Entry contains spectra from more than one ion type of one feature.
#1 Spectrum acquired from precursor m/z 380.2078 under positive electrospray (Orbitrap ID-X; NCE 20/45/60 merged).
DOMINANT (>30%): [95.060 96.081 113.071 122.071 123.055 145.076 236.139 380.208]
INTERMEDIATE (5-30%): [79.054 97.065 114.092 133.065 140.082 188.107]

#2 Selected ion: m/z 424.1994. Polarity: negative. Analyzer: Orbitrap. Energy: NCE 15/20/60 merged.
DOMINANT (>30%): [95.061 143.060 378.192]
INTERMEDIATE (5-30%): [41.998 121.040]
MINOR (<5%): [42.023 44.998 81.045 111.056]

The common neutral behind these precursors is 379.2005 from 380.2078 as [M+H]+, 379.2012 from 424.1994 as [M+HCOO]-.
FORMULA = C21H25N5O2
FRAGMENTS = from the [M+HCOO]- precursor, 378.192 C21H24N5O2-; 41.998 CNO-
SMILES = Cc1cc(CC(=O)NC2CC(Cn3ccnc3-c3ccccc3)CC2O)n[nH]1
